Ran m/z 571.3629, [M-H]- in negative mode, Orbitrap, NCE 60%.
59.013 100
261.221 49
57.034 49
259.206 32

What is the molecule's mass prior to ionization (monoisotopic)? 572.3713
Best-fit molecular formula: C34H52O7
Annotate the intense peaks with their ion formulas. 259.206 C18H27O-, 59.013 C2H3O2-, 57.034 C3H5O-
What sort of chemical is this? Prenol lipids / Triterpenoids
Identify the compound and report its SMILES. C=C(CCC(C)C1CCC2(C)C3=C(CC(O)C12C)C1(C)CCC(OC(=O)CC(=O)O)C(C)(C)C1CC3)C(C)C(=O)O
Isolated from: Piptoporus betulinus
